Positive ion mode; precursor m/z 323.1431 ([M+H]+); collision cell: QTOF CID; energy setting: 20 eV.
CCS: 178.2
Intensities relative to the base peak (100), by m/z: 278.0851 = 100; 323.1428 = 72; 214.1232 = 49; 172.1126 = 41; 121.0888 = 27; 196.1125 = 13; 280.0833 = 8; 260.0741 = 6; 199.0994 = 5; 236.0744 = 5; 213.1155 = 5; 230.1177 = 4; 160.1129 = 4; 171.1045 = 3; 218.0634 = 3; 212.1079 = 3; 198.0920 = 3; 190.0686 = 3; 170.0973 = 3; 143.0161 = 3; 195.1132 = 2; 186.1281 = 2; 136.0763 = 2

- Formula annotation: C16H22N2O3S
- Proposed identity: N-{5-[(dimethylamino)methyl]-2-methylphenyl}-2,5-dimethylfuran-3-sulfonamide
- Resolved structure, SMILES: Cc1cc(S(=O)(=O)Nc2cc(CN(C)C)ccc2C)c(C)o1
